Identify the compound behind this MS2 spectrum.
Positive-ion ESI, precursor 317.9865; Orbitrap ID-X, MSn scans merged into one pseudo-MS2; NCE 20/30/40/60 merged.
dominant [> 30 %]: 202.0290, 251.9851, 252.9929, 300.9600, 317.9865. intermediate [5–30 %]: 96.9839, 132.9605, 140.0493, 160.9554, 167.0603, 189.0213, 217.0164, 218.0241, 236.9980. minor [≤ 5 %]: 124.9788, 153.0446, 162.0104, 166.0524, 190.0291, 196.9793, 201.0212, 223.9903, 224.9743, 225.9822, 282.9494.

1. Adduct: [M+H]+
2. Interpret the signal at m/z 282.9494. C11H5Cl2N2OS+
3. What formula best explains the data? C11H9Cl2N3O2S
4. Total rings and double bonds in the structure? 8
5. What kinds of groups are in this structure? aniline nitrogen, sulfonamide, benzene ring, pyridine, aryl chloride
6. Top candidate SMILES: NS(=O)(=O)c1cccnc1Nc1cccc(Cl)c1Cl
